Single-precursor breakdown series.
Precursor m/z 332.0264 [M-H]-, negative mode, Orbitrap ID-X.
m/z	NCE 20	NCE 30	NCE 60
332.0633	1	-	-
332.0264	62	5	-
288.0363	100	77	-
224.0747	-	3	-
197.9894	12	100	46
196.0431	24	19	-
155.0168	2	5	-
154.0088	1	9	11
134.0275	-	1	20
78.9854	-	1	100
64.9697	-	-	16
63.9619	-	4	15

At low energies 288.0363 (C11H14NO4S2-) dominates the spectrum; 78.9854 (CH3O2S-) does so at high energies.
1. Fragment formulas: 288.0363 C11H14NO4S2-; 197.9894 C4H8NO4S2-; 196.0431 C9H10NO2S-; 154.0088 C7H6O2S-; 134.0275 C4H8NO2S-; 78.9854 CH3O2S-; 64.9697 HO2S-; 63.9619 O2S-
2. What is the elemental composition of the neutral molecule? C12H15NO6S2
3. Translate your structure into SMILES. Cc1cc(C(=O)O)ccc1S(=O)(=O)N1CCS(=O)(=O)CC1
4. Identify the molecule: 4-[(1,1-dioxo-1lambda6-thiomorpholin-4-yl)sulfonyl]-3-methylbenzoic acid
